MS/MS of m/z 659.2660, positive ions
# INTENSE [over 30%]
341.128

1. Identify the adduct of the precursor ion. [2M+Na]+
2. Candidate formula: C17H19FN2O3
3. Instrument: Bruker timsTOF Pro 2
4. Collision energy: stepped 20/40/60 eV
5. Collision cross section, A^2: 245.2
